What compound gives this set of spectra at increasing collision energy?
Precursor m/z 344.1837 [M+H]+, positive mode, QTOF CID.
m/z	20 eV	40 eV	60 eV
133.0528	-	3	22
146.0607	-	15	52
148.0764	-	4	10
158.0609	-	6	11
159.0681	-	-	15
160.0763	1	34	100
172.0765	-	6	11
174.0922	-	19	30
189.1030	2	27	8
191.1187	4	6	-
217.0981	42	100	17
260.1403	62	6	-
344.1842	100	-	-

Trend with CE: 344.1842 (C16H22N7O2+) dominant early, 160.0763 (C10H10NO+) dominant late.
{"fragments": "260.1403 C14H18N3O2+, 217.0981 C12H13N2O2+, 189.1030 C11H13N2O+, 174.0922 C11H12NO+, 172.0765 C11H10NO+, 160.0763 C10H10NO+, 158.0609 C10H8NO+, 148.0764 C9H10NO+", "formula": "C16H21N7O2", "smiles": "CC(NC(=O)N1CC2CC(C1)c1cccc(=O)n1C2)c1nnnn1C"}
